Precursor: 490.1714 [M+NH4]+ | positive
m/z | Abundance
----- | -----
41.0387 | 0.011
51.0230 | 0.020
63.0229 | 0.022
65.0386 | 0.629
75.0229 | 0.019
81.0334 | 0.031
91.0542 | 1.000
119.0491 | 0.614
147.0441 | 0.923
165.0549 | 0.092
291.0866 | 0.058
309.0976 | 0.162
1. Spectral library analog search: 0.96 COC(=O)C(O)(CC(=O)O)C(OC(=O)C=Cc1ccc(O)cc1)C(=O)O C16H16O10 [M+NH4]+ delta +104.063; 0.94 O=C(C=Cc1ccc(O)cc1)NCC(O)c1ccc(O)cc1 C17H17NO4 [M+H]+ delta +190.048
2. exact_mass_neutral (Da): 472.1369
3. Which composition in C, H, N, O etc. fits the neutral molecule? C24H24O10
4. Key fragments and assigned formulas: 309.0976 C15H17O7+, 291.0866 C15H15O6+, 165.0549 C9H9O3+, 147.0441 C9H7O2+, 119.0491 C8H7O+, 91.0542 C7H7+, 81.0334 C5H5O+, 65.0386 C5H5+
5. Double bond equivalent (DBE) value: 13
6. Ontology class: Fatty acyl glycosides
7. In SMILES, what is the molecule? O=C(C=Cc1ccc(O)cc1)OCC1OC(OC(=Cc2ccccc2)C(=O)O)C(O)C(O)C1O
8. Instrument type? Orbitrap ID-X, MSn scans merged into one pseudo-MS2
9. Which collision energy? merged NCE 15/20/40/60
